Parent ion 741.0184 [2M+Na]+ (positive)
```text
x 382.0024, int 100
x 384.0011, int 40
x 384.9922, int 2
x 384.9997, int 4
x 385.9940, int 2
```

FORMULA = C16H10ClN3O3S
INSTRUMENT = Bruker timsTOF Pro 2
COLLISION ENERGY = 40 eV
CCS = 252.2
